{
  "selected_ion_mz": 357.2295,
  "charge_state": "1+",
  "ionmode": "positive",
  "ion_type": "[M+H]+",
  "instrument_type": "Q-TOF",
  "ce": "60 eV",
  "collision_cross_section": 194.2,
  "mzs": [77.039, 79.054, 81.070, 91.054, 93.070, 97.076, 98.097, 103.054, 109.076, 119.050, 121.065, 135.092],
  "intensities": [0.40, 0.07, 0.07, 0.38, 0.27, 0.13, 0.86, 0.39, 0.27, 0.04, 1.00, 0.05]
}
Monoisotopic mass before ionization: 356.2212. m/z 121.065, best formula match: C8H9O+. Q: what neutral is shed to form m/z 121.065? C12H20N4O. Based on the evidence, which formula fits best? C20H28N4O2. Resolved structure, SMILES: Cc1n[nH]c(C)c1C1CCCCCN1C(=O)NC1CCCc2occc21.
